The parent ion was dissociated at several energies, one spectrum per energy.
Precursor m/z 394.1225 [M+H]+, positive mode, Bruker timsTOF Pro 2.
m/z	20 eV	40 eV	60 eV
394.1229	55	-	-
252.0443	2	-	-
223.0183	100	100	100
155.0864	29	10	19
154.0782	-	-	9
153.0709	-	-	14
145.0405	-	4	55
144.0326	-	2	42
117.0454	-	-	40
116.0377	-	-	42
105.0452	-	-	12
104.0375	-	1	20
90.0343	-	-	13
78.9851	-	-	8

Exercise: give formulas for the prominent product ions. 155.0864 C12H11+, 153.0709 C12H9+, 145.0405 C8H5N2O+, 144.0326 C8H4N2O+, 117.0454 C7H5N2+, 116.0377 C7H4N2+. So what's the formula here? C21H19N3O3S. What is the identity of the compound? 3-methanesulfonyl-N-[2-(naphthalen-1-yl)ethyl]imidazo[1,5-a]pyridine-1-carboxamide. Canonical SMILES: c1cccn2c(S(C)(=O)=O)nc(C(=O)NCCc3cccc4ccccc34)c12.
